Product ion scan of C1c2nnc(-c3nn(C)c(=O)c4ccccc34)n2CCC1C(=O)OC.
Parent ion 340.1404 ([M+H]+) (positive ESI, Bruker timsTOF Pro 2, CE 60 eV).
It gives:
{102.034, 21}
{116.050, 24}
{128.050, 20}
{130.031, 100}
{157.040, 13}
{171.056, 13}
{180.081, 25}
{181.082, 19}
{186.067, 36}
{208.086, 38}
{223.094, 17}
{236.083, 76}
{241.097, 13}
{251.094, 15}
{278.104, 14}
{280.120, 75}
Collision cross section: 178.5
